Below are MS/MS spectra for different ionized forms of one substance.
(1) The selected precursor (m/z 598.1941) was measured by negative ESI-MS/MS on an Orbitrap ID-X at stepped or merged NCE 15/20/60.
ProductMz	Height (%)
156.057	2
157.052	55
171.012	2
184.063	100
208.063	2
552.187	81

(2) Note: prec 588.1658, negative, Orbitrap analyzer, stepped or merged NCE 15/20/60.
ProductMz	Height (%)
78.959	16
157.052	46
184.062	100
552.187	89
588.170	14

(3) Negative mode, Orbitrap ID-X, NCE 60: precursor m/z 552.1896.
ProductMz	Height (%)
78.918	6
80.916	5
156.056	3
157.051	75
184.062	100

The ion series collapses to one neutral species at 553.1959 from 598.1941 as [M+HCOO]-; 553.1964 from 588.1658 as [M+Cl]-; 553.1969 from 552.1896 as [M-H]-.
Q: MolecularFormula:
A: C26H23F4N9O
Q: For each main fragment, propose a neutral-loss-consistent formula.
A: from the [M+Cl]- precursor, 552.187 C26H22F4N9O-; 184.062 C9H6N5-; 157.052 C8H5N4-
Q: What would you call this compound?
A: Itacitinib
Q: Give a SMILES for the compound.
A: N#CCC1(n2cc(-c3ncnc4[nH]ccc34)cn2)CN(C2CCN(C(=O)c3ccnc(C(F)(F)F)c3F)CC2)C1
